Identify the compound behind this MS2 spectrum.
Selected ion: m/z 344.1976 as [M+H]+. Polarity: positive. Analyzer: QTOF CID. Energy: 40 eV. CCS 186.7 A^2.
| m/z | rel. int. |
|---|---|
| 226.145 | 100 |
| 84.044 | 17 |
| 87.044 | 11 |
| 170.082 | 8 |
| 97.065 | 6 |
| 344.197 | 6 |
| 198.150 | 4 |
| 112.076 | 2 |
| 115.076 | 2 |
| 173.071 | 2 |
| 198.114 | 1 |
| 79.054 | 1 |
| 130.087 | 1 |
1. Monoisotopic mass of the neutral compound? 343.1896
2. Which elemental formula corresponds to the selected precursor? C19H26N3O3+
3. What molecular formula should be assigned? C19H25N3O3
4. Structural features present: amide; benzene ring; morpholine; imidazole
5. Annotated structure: O1CCC2(CC1)CN(C(=O)CCn1cnc3ccccc31)CC(C)O2
